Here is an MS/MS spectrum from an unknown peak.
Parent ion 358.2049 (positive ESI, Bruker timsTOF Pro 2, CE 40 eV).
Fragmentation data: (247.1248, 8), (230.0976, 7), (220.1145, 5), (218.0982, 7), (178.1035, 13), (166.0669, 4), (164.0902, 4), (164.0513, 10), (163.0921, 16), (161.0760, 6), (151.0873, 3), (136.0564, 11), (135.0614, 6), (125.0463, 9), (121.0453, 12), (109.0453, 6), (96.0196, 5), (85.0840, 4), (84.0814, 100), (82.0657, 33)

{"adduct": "[M+H]+", "formula": "C19H24FN5O", "groups": "amide; secondary amine; benzene ring; piperidine; pyrrolidine; aryl fluoride", "smiles": "c1(C(=O)N2CCC(C)C2c2cccc(F)c2)cn(C2CCNCC2)nn1"}
